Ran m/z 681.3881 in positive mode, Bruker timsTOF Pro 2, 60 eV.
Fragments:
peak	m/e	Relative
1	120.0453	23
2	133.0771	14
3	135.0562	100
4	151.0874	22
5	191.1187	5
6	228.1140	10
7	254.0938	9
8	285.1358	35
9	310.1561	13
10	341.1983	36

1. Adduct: [2M+H]+
2. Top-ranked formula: C19H24N4O2
3. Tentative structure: CNC(=O)c1ccc(NC(=O)c2cc(C3CC3)n(C(C)(C)C)n2)cc1
4. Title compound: 1-tert-butyl-5-cyclopropyl-N-[4-(methylcarbamoyl)phenyl]-1H-pyrazole-3-carboxamide
